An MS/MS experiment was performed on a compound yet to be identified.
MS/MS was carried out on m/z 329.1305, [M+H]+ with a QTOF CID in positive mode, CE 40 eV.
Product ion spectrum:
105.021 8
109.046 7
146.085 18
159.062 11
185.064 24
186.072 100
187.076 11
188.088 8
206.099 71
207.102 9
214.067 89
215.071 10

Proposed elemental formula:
C18H17FN2O3
Output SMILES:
O=C(O)c1ccc(C(=O)N2CCCC2Cc2cccc(F)c2)cn1
